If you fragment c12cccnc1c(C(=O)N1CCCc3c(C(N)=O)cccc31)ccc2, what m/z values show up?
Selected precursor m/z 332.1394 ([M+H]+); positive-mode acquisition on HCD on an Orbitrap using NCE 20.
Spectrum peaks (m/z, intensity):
(156.0444 65%) [C10H6NO+] (160.0757 3%) [C10H10NO+] (174.0551 100%) [C10H8NO2+] (314.1292 14%) [C20H16N3O+]
(315.1132 9%) [C20H15N2O2+] (332.1393 9%) [C20H18N3O2+]
